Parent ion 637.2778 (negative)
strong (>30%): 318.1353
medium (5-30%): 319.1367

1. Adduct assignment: [2M-H]-
2. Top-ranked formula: C17H21NO5
3. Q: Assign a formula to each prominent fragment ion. 318.1353 C17H20NO5-
4. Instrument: Bruker timsTOF Pro 2
5. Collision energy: 20 eV
6. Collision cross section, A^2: 243.8
